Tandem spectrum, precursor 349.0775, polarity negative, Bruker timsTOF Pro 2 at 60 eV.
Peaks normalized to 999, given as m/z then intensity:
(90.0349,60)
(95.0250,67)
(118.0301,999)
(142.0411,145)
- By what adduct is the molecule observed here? [M-H]-
- Neutral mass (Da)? 350.0837
- Predicted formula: C18H14N4O2S
- What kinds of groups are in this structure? amide, nitrile, benzene ring
- Give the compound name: 2-(4-cyanophenoxy)-N-(3-phenyl-1,2,4-thiadiazol-5-yl)propanamide
- Annotated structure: CC(Oc1ccc(C#N)cc1)C(=O)Nc1nc(-c2ccccc2)ns1
